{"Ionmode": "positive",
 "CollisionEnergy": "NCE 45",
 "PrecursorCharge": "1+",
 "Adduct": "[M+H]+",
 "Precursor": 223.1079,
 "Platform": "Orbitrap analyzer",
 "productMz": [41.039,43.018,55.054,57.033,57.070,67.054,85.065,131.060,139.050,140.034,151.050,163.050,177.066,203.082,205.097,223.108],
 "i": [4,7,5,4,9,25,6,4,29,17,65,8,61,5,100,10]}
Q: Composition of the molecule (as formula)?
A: C11H14N2O3
Q: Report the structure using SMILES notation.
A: O=C(O)c1ccnc(N2CCCC2CO)c1
